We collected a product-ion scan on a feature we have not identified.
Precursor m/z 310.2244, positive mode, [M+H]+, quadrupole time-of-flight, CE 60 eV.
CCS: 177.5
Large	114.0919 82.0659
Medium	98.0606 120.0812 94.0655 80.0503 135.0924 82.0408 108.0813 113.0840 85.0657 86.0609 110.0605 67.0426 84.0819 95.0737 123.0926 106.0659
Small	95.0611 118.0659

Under [M+H]+, neutral M equals 310.2244 - 1.0073 = 309.2171 Da.
Entry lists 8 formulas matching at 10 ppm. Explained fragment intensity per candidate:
C12H28FN5O3 -1.6 ppm, 35%
C15H27N5O2 +2.1 ppm, 100%
C13H32N3O3P -3.3 ppm, 37%
Taking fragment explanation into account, C15H27N5O2 ranks highest (+2.1 ppm; RDBE 5).
Candidate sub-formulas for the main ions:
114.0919 C6H12NO+, loss of C9H16N4O
98.0606 C5H8NO+, loss of C10H20N4O
94.0655 C6H8N+, loss of C9H20N4O2
82.0659 C5H8N+, loss of C10H20N4O2
80.0503 C5H6N+, loss of C10H22N4O2
Compound: CNC(=O)C1(COC)CCCN1Cc1cn(C(C)(C)C)nn1; Formula: C15H27N5O2
